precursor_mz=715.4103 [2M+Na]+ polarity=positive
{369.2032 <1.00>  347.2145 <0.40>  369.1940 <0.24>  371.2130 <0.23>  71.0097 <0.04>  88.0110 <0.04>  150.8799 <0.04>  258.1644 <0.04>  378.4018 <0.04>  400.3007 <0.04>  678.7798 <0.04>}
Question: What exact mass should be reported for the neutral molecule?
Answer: 346.2117
Question: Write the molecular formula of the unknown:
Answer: C17H26N6O2
Question: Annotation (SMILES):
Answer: Cc1n[nH]c(C2CCOC2CN(C)C(=O)Cc2c(C)nn(C)c2C)n1
Question: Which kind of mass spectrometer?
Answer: Bruker timsTOF Pro 2
Question: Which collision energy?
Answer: 20 eV
Question: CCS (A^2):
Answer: 248.9
